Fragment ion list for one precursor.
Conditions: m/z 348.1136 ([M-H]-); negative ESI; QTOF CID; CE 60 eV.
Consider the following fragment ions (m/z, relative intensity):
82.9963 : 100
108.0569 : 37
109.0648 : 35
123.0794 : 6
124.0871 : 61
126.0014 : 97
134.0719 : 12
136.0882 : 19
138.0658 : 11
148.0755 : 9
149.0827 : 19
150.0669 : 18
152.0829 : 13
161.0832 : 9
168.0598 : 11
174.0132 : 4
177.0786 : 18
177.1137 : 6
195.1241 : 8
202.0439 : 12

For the [M-H]- case the neutral comes to 348.1136 + 1.0073 = 349.1209 Da.
formula_candidates=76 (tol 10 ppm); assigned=C15H19N5O3S; error=0.0 ppm; rdbe=9
Product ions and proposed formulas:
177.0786 C8H9N4O-, loss of C7H9NO2S
152.0829 C7H10N3O-, loss of C8H8N2O2S
150.0669 C7H8N3O-, loss of C8H10N2O2S
149.0827 C7H9N4-, loss of C8H9NO3S
136.0882 C7H10N3-, loss of C8H8N2O3S
126.0014 C5H4NOS-, loss of C10H14N4O2
124.0871 C6H10N3-, loss of C9H8N2O3S
108.0569 C5H6N3-, loss of C10H12N2O3S
82.9963 C4H3S-, loss of C11H15N5O3
In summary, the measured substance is CC(C)c1n[nH]c(C2CN(C(=O)c3cc(C(N)=O)cs3)CCO2)n1, of composition C15H19N5O3S.
